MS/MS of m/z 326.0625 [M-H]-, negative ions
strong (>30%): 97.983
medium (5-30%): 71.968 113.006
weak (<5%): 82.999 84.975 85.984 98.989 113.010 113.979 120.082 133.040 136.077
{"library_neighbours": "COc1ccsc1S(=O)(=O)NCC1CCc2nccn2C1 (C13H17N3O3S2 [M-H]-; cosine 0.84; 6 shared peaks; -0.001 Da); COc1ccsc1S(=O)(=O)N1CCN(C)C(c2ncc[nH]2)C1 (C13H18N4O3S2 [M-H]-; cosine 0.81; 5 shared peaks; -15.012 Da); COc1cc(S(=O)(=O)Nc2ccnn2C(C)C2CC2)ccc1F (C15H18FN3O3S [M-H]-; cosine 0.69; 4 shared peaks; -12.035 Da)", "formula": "C13H17N3O3S2", "precursor_ion": "C13H16N3O3S2-", "smiles": "COc1ccsc1S(=O)(=O)Nc1cc(C2CCCC2)[nH]n1", "instrument": "Bruker timsTOF Pro 2", "collision_energy": "60 eV", "ccs": "174.0"}
